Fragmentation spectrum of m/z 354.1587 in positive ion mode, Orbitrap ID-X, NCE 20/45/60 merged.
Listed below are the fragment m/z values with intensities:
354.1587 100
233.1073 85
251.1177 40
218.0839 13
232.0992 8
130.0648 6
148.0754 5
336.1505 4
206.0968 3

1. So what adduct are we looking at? [M+Na]+
2. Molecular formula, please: C21H21N3O
3. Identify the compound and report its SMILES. Cc1ccc2nc(C(=O)N3CCCC3)cc(Nc3ccccc3)c2c1
